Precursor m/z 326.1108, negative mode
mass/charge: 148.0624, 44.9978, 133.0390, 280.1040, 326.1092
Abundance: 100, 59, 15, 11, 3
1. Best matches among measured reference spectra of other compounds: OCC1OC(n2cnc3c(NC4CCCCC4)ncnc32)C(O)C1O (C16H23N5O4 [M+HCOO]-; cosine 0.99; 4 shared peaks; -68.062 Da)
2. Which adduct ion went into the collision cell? [M+HCOO]-
3. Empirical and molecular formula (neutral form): C11H15N5O4
4. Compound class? Nucleosides, nucleotides, and analogues > Purine nucleosides
5. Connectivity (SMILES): CNc1ncnc2c1ncn2C1OC(CO)C(O)C1O
6. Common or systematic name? N6-Methyladenosine
7. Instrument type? Orbitrap ID-X
8. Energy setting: NCE 15/20/60 merged
